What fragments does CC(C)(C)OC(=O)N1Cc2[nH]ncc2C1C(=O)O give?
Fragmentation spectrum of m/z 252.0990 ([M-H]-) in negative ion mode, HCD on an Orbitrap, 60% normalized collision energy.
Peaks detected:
**major (> 30 %)** 106.0404 [C5H4N3-], 57.0340 [C3H5O-], 65.0139 [C3HN2-]
**moderate (5–30 %)** 73.0653 [C4H9O-], 96.0447
